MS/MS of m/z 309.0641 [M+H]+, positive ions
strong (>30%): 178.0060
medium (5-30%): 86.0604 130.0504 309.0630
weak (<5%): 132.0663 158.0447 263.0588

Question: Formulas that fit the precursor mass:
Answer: C14H13ClN2O4 (+1.4 ppm), C9H18F2O5S2 (+1.5 ppm), C7H15F3N4O2S2 (-6.6 ppm), C17H9FN2O3 (-9.4 ppm); 78 CHNOPSFCl formulas within 10 ppm
Question: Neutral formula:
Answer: C14H13ClN2O4
Question: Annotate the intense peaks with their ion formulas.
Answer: 178.0060 C9H5ClNO+, 130.0504 C5H8NO3+, 86.0604 C4H8NO+
Question: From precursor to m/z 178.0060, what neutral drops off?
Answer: C5H9NO3
Question: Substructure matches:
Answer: carboxylic acid; amide; benzene ring; indole; morpholine; aryl chloride
Question: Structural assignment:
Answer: O=C(O)C1CN(C(=O)c2cc3cc(Cl)ccc3[nH]2)CCO1
Question: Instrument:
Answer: Bruker timsTOF Pro 2
Question: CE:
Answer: 20 eV
Question: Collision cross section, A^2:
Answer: 167.2
